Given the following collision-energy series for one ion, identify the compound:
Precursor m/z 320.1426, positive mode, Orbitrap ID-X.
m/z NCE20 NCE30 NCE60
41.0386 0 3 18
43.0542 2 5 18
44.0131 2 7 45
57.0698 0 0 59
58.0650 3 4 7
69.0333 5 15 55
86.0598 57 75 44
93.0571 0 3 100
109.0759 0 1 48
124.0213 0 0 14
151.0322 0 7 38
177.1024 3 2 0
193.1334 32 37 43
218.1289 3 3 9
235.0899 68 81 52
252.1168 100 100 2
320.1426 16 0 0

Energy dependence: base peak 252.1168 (C12H18N3OS+) at low CE -> 93.0571 (C6H7N+) at high CE.
{"adduct": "[M+H]+", "fragments": "252.1168 C12H18N3OS+; 235.0899 C12H15N2OS+; 193.1334 C11H17N2O+; 151.0322 C7H7N2S+; 109.0759 C6H9N2+; 93.0571 C6H7N+; 86.0598 C4H8NO+; 69.0333 C4H5O+", "formula": "C16H21N3O2S", "smiles": "c1(NC(=S)NC(=O)C2CC2)ccc(NC(=O)CC(C)C)cc1", "name": "N-({4-[(3-methylbutanoyl)amino]phenyl}carbamothioyl)cyclopropanecarboxamide"}
